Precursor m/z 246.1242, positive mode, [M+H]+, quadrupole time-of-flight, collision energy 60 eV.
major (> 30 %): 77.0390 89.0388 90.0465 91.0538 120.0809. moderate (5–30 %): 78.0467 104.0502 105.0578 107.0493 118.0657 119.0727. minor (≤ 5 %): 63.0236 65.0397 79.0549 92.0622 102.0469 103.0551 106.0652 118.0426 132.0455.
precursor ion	C13H16N3O2+
fragments	120.0809 C8H10N+; 90.0465 C7H6+; 89.0388 C7H5+
diagnostic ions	91.0538 = benzyl/tropylium; 77.0390 = phenyl
formula	C13H15N3O2
smiles	C#CCNC(=O)NCc1ccc(C(=O)NC)cc1
